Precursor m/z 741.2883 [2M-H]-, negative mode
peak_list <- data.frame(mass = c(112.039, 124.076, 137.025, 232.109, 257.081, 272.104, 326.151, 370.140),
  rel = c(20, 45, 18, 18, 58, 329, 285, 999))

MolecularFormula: C19H21N3O5. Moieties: carboxylic acid, amide, lactam, pyridine, furan. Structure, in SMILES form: Cc1oc(CN(C)C(=O)C2CC(=O)N(Cc3ccccn3)C2)cc1C(=O)O. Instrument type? Bruker timsTOF Pro 2. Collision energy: 20/40/60 eV combined. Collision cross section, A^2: 263.6.
